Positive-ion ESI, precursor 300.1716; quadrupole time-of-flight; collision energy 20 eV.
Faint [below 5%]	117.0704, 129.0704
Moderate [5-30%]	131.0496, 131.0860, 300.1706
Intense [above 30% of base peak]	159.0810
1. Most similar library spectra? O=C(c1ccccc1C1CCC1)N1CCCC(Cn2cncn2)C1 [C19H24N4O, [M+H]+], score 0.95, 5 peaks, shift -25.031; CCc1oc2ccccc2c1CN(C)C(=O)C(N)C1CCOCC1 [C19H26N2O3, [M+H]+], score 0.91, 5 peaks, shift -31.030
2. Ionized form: [M+H]+
3. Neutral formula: C17H21N3O2
4. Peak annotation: 159.0810 C11H11O+; 131.0860 C10H11+; 131.0496 C9H7O+
5. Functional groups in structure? amide, urea, benzene ring, piperazine
6. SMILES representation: O=C(c1ccccc1C1CCC1)N1CCN2C(=O)NCC2C1
